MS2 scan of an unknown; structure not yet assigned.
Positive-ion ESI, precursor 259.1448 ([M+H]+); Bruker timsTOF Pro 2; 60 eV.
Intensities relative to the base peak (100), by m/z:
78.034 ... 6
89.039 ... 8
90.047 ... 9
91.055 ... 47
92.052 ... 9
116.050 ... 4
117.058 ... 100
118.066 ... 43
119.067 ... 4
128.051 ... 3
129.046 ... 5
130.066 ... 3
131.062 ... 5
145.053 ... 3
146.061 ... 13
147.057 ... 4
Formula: C15H18N2O2
Assigned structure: O=C(c1cccnc1C1CC1)N1CC(O)(C2CC2)C1
Any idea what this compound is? 3-cyclopropyl-1-(2-cyclopropylpyridine-3-carbonyl)azetidin-3-ol
